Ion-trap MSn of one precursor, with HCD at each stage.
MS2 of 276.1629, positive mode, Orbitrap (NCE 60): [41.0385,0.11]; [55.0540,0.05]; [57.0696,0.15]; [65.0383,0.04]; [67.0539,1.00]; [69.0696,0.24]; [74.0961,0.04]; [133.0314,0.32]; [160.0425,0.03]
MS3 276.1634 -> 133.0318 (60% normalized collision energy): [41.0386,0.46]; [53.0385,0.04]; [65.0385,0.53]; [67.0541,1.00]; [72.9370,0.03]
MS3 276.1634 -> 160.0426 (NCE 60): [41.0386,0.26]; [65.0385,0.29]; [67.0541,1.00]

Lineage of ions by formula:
C13H26NO3S+ -(C8H17NO)-> C5H9O2S+
C13H26NO3S+ -(C7H16O)-> C6H10NO2S+
1. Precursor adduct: [M+H]+
2. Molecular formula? C13H25NO3S
3. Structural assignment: CC(C)CN(C(=O)C1CCS(=O)(=O)CC1)C(C)C
4. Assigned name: N-(2-methylpropyl)-1,1-dioxo-N-(propan-2-yl)-1lambda6-thiane-4-carboxamide
